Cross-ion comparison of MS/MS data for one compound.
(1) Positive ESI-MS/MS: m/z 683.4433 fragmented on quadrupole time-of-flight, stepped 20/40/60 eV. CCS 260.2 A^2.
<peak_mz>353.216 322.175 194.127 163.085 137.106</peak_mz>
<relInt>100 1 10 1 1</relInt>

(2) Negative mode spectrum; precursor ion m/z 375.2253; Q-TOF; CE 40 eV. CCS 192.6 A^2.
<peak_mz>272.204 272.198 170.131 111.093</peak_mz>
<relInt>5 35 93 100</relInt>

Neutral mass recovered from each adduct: 330.2270 from 683.4433 as [2M+Na]+, 330.2271 from 375.2253 as [M+HCOO]-.
1. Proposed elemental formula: C15H30N4O4
2. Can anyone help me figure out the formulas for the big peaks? from the [M+HCOO]- precursor, 272.198 C13H26N3O3-, 170.131 C8H16N3O-, 111.093 C6H11N2-
3. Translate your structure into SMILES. CNC(=O)NCC1CCCCN1C(=O)NC(CCOC)COC
